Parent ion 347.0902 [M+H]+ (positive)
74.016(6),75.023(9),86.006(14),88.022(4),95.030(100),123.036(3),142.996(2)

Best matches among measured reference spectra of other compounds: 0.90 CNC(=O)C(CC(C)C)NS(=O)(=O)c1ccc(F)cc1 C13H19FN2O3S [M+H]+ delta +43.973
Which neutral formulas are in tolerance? C9H14F4N6O2S (-1.7 ppm), C14H19FN2O3S2 (+2.3 ppm), C15H19ClO7 (+2.9 ppm), C9H17F3N6OS2 (-8.1 ppm), C11H15FN6O4S (-8.8 ppm); 105 CHNOPSFCl formulas within 10 ppm
Top-ranked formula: C14H19FN2O3S2
Ion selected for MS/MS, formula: C14H20FN2O3S2+
Determine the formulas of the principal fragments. 95.030 C6H4F+; 88.022 C3H6NS+; 86.006 C3H4NS+; 75.023 C6H3+
If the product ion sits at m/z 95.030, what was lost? C8H16N2O3S2
Report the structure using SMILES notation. CC(C)(C)NC(=O)C1CSCN1S(=O)(=O)c1cccc(F)c1
MS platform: Bruker timsTOF Pro 2
Collision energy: 60 eV
Collision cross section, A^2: 172.9
